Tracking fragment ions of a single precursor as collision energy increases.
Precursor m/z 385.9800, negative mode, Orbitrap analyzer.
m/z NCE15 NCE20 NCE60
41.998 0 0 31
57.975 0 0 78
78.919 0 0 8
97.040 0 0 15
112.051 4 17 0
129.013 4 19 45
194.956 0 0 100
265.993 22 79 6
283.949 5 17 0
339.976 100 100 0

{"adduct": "[M+HCOO]-", "fragments": "339.976 C12H11BrN3O2S-; 283.949 C9H7BrN3OS-; 129.013 C4H5N2OS-; 97.040 C4H5N2O-; 57.975 CNS-; 41.998 CNO-", "formula": "C12H12BrN3O2S", "smiles": "c1(SCC(=O)Nc2cccc(Br)c2)nnc(CC)o1"}
